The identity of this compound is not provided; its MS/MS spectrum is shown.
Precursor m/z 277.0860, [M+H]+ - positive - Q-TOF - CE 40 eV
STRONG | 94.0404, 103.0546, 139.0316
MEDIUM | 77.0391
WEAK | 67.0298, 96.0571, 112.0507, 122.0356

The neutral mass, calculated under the [M+H]+ assumption, is 277.0860 - 1.0073 = 276.0787 Da.
Searched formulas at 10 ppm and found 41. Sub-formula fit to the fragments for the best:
C8H10F2N6O3 +1.7 ppm, 100%
C11H12N6OS -2.2 ppm, 100%
C10H16N2O5S +2.6 ppm, 100%
C13H13ClN4O +3.4 ppm, 100%
C11H17O6P +8.9 ppm, 100%
No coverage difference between C13H13ClN4O and C11H17O6P was observed; formula = C13H13ClN4O (+3.4 ppm, RDBE 9).
Can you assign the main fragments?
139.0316 C8H8Cl+, loss of C5H6N4O
122.0356 C5H4N3O+, loss of C8H10ClN
103.0546 C8H7+, loss of C5H7ClN4O
94.0404 C4H4N3+, loss of C9H10ClNO
77.0391 C6H5+, loss of C7H9ClN4O; phenyl
Fragment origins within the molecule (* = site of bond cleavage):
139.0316 *CCc1ccc(Cl)cc1
122.0356 *C(=O)c1nccnc1N
103.0546 *CCc1ccc(*)cc1
94.0404 *c1nccnc1N
Conclusion: 3-amino-N-[2-(4-chlorophenyl)ethyl]pyrazine-2-carboxamide, C13H13ClN4O, Nc1nccnc1C(=O)NCCc1ccc(Cl)cc1.
